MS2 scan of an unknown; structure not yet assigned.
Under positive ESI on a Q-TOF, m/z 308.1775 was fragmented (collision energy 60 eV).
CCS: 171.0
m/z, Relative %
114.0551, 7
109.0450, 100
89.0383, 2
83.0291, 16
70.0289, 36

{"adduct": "[M+H]+", "neutral_mass": "307.1696", "precursor_ion": "C16H23FN3O2+", "fragments": "114.0551 C5H8NO2+, 109.0450 C7H6F+, 70.0289 C3H4NO+", "diagnostic_ions": "109.0450 = fluorobenzyl", "formula": "C16H22FN3O2", "rdbe": "7", "groups": "tertiary amine; urea; benzene ring; piperazine; morpholine; aryl fluoride", "smiles": "O=C(N1CCOCC1)N1CCN(Cc2cccc(F)c2)CC1"}
